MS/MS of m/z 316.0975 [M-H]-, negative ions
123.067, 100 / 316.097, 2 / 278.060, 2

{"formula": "C15H16ClN5O", "smiles": "O=C(NC1CCc2c(Cl)cccc21)N1CCn2cnnc2C1", "instrument": "Orbitrap ID-X", "collision_energy": "20% (normalized)"}
